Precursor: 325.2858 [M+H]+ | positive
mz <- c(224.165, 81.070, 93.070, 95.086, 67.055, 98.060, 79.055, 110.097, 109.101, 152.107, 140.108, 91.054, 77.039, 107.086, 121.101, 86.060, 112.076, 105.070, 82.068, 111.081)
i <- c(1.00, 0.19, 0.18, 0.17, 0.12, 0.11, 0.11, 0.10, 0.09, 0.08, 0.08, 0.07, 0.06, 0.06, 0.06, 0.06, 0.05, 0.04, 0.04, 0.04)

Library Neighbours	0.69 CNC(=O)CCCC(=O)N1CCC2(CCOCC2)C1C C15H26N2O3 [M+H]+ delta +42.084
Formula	C19H36N2O2
Fragments	224.165 C13H22NO2+, 93.070 C7H9+, 81.070 C6H9+
Smiles	CCCN(CCC)CCCC(=O)N1CCC2(CCOCC2)CC1
Name	4-(dipropylamino)-1-{3-oxa-9-azaspiro[5.5]undecan-9-yl}butan-1-one
Instrument	Bruker timsTOF Pro 2
Collision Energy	60 eV
Ccs	187.9
